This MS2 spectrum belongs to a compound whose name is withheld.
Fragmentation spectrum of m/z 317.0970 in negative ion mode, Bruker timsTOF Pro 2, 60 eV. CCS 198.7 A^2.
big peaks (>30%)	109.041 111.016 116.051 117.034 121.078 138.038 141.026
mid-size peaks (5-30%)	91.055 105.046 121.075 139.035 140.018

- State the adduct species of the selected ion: [M-H]-
- So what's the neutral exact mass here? 318.1038
- Deduce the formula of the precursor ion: C16H17N2O3S-
- Note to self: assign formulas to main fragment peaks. 140.018 C6H6NOS-, 138.038 C7H8NS-, 117.034 C8H5O-, 116.051 C8H6N-, 111.016 C5H5NS-
- Annotation, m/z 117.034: C8H5O-
- Determine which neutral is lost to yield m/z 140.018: C10H11NO2
- Which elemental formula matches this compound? C16H18N2O3S
- How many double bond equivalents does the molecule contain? 9
- Functional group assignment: carboxylic acid; amide; benzene ring; thiazole
- Record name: 4-({[1-(2-ethyl-1,3-thiazol-4-yl)ethyl]carbamoyl}methyl)benzoic acid
- Translate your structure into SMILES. C(=O)(Cc1ccc(C(=O)O)cc1)NC(C)c1csc(CC)n1
